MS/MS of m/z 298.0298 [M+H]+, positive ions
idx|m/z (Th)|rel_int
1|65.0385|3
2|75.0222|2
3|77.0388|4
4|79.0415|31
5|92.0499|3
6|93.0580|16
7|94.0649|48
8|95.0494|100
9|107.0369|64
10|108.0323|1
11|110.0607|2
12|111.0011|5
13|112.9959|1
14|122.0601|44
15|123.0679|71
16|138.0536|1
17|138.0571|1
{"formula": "C13H12ClNO3S", "fragments": "123.0679 C7H9NO+; 122.0601 C7H8NO+; 111.0011 C6H4Cl+; 107.0369 C6H5NO+; 95.0494 C6H7O+; 94.0649 C6H8N+; 93.0580 C6H7N+; 79.0415 C5H5N+", "diagnostic_ions": "77.0388 = phenyl", "rdbe": "8", "smiles": "COc1cccc(NS(=O)(=O)c2cccc(Cl)c2)c1", "instrument": "Bruker timsTOF Pro 2", "collision_energy": "40 eV", "ccs": "162.6"}
